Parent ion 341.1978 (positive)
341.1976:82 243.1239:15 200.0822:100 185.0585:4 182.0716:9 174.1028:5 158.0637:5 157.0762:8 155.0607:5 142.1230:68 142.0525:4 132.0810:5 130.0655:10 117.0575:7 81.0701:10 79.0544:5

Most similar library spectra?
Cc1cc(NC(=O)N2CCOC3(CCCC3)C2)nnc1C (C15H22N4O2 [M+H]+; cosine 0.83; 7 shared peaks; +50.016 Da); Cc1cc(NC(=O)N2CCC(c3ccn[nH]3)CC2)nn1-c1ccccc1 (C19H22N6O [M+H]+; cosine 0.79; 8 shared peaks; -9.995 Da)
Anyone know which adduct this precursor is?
[M+H]+
Based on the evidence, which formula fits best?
C19H24N4O2
Which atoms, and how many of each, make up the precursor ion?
C19H25N4O2+
Predicted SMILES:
C1(C2CCC2)COCCN1C(=O)Nc1nn(C)cc1-c1ccccc1
Which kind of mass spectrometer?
Bruker timsTOF Pro 2
Energy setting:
stepped 20/40/60 eV
CCS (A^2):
182.6
